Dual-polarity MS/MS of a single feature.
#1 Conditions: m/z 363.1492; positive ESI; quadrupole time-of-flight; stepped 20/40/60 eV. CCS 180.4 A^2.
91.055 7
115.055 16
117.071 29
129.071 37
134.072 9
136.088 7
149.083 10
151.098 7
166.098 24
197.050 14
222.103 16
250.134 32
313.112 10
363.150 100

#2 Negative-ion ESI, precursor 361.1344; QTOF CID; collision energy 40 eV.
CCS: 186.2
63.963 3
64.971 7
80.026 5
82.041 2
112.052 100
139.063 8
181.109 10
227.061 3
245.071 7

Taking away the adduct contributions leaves 362.1419 from 363.1492 as [M+H]+, 362.1417 from 361.1344 as [M-H]-.
Question: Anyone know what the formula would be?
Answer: C17H22N4O3S
Question: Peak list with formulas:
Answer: from the [M-H]- precursor, 245.071 C8H13N4O3S-; 181.109 C8H13N4O-; 139.063 C5H7N4O-; 112.052 C4H6N3O-; 64.971 HO2S-
Question: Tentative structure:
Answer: COCc1nc2n(n1)CCCC2NS(=O)(=O)C1Cc2ccccc2C1
